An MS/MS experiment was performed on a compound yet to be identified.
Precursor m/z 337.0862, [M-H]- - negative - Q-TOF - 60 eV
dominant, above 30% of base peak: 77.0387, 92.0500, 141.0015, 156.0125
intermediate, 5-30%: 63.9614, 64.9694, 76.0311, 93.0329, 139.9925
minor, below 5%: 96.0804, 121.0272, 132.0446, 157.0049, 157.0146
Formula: C15H18N2O5S
Name: 4-[(2-{3-azabicyclo[4.1.0]heptan-3-yl}-2-oxoethyl)sulfamoyl]benzoic acid
Smiles: O=C(O)c1ccc(S(=O)(=O)NCC(=O)N2CCC3CC3C2)cc1
